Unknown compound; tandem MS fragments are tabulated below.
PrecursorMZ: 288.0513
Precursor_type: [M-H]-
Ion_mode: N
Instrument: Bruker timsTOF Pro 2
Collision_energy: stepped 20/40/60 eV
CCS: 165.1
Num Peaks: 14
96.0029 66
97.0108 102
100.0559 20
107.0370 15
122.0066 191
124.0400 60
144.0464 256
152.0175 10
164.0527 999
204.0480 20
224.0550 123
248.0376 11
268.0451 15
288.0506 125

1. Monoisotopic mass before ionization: 289.0584
2. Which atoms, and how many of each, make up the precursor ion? C12H12F2NO3S-
3. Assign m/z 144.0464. C6H7FNO2-
4. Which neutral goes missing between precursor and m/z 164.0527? C6H4OS
5. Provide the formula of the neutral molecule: C12H13F2NO3S
6. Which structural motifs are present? carboxylic acid, amide, pyrrolidine, thiophene
7. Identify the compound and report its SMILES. OC(=O)C1CN(C(=O)Cc2cccs2)CC1C(F)F
